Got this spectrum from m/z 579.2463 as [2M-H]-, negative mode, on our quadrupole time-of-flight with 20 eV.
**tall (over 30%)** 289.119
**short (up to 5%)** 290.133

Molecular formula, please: C15H18N2O4
Calculated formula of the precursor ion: C30H35N4O8-
